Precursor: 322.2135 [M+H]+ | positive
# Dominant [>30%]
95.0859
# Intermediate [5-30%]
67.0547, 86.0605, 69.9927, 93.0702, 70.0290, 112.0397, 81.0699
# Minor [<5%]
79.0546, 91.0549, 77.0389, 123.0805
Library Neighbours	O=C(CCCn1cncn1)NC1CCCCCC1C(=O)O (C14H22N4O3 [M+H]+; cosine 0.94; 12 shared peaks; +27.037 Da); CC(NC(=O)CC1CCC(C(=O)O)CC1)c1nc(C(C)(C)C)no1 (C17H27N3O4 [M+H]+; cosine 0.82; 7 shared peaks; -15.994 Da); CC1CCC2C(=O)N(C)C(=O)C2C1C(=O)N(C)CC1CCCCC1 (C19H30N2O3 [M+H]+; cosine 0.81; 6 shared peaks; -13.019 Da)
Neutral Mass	321.2052
Formula	C17H27N3O3
Smiles	COC(=O)C1CCCCCC1NC(=O)CCCn1ccnc1C
Name	methyl 2-[4-(2-methyl-1H-imidazol-1-yl)butanamido]cycloheptane-1-carboxylate
Instrument	Bruker timsTOF Pro 2
Collision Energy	60 eV
Ccs	176.3
